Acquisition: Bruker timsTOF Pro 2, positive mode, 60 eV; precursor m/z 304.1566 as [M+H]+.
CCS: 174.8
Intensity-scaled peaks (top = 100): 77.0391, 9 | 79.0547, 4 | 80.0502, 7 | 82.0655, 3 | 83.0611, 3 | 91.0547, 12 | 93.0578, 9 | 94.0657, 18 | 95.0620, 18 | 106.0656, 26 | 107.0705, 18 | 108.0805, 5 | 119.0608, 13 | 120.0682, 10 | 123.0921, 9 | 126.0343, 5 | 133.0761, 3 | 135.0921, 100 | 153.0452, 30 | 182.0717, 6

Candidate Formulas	C18H17N5 (+3.1 ppm), C12H19F2N5O2 (-4.5 ppm), C10H21N7O2S (+5.2 ppm), C17H21NO4 (+7.5 ppm), C15H23F2NOS (+8.2 ppm); 22 CHNOPSFCl formulas within 10 ppm
Formula	C18H17N5
Precursor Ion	C18H18N5+
Fragments	153.0452 C10H5N2+; 135.0921 C8H11N2+; 120.0682 C7H8N2+; 119.0608 C7H7N2+; 106.0656 C7H8N+; 95.0620 C5H7N2+; 93.0578 C6H7N+; 77.0391 C6H5+
Smiles	Cn1nc2c(c1CNc1cc(C#N)c3ccccc3n1)CCC2
Name	2-[({2-methyl-2H,4H,5H,6H-cyclopenta[c]pyrazol-3-yl}methyl)amino]quinoline-4-carbonitrile
